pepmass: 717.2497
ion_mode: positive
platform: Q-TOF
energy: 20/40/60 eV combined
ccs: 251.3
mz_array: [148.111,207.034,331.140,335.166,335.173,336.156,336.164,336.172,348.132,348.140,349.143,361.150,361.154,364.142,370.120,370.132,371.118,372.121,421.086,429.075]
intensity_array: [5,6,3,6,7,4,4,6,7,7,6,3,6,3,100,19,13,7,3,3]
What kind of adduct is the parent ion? [2M+Na]+
Write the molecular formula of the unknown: C17H21N3O3S
Assigned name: 2-[(2,5-dimethylphenyl)amino]-N-(3-sulfamoylphenyl)propanamide
Propose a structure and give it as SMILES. Cc1ccc(C)c(NC(C)C(=O)Nc2cccc(S(N)(=O)=O)c2)c1
